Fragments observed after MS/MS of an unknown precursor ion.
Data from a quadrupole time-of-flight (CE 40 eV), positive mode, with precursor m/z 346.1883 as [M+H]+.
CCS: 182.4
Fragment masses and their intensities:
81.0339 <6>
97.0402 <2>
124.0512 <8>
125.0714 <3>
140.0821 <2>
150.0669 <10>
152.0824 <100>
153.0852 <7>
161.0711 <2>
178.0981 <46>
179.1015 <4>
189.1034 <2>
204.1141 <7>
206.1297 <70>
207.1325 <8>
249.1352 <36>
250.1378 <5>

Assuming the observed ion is [M+H]+, M is 346.1883 - 1.0073 = 345.1810 Da.
There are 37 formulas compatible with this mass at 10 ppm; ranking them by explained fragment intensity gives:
C15H28N3O4P -2.1 ppm, 99%
C17H23N5O3 +2.7 ppm, 99%
C11H24N9O2P +5.7 ppm, 99%
C15H22F3N5O +9.8 ppm, 99%
Coverage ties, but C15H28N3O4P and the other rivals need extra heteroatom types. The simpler C17H23N5O3 is right (+2.7 ppm; RDBE 9).
Observed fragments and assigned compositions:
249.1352 C12H17N4O2+, loss of C5H7NO
206.1297 C11H16N3O+, loss of C6H8N2O2
204.1141 C11H14N3O+, loss of C6H10N2O2
178.0981 C9H12N3O+, loss of C8H12N2O2
152.0824 C7H10N3O+, loss of C10H14N2O2
150.0669 C7H8N3O+, loss of C10H16N2O2
124.0512 C5H6N3O+, loss of C12H18N2O2
Putative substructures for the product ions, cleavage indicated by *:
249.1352 *C(=O)NC1CCN(c2nccn(CC)c2=O)CC1
206.1297 *C1CCN(c2nccn(CC)c2=O)CC1
204.1141 *C1CCN(c2nccn(CC)c2=O)CC1
Answer: C17H23N5O3, CCn1ccnc(N2CCC(NC(=O)NCc3ccoc3)CC2)c1=O
